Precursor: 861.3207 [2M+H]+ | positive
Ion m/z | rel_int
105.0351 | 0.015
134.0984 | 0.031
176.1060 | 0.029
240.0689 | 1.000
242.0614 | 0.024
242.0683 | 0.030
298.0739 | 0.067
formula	C22H26N2O5S
fragments	298.0739 C13H16NO5S+, 240.0689 C11H14NO3S+
smiles	CCN(CC)S(=O)(=O)c1ccc(C(=O)OCC(=O)N2c3ccccc3CC2C)cc1
instrument	Bruker timsTOF Pro 2
collision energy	60 eV
ccs	291.1
